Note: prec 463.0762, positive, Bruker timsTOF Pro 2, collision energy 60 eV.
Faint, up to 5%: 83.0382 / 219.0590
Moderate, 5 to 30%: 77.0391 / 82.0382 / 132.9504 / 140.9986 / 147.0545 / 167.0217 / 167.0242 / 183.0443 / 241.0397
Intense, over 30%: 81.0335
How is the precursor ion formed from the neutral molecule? [M+Na]+
Which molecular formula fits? C22H20N2O4S2
Any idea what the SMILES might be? c12ccccc1nc(SCCCS(=O)(=O)c1ccccc1)n(Cc1ccco1)c2=O
